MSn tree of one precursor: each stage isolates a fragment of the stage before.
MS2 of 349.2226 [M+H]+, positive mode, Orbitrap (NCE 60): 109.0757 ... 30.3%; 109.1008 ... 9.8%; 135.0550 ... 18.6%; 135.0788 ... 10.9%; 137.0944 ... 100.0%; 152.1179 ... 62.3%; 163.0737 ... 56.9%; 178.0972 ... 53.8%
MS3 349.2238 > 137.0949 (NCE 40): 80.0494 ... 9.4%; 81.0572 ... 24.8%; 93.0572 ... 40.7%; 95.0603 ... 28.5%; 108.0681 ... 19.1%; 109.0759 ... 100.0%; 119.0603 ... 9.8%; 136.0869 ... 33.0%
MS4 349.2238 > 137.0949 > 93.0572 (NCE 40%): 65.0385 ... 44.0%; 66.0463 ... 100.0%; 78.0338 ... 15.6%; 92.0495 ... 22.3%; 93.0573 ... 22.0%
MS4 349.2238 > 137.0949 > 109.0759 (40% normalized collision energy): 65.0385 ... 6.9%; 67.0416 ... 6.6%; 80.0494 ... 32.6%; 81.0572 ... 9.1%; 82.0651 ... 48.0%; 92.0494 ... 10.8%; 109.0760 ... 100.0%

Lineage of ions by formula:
C18H29N4O3+ -(C11H18NO3)-> C7H11N3+ -(CH4N2)-> C6H7N+
C18H29N4O3+ -(C11H18NO3)-> C7H11N3+ -(CH2N)-> C6H9N2+
1. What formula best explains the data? C18H28N4O3
2. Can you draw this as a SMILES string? Cc1ccc(NC(=O)NC(C)C2CC(C(=O)O)C2(C)C)c(N(C)C)n1
